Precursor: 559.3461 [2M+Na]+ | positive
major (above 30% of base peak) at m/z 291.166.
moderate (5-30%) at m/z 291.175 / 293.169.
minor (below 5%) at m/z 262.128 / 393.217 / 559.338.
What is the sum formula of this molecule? C14H24N2O3. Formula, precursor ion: C28H48N4NaO6+. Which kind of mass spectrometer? Bruker timsTOF Pro 2. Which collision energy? stepped 20/40/60 eV.
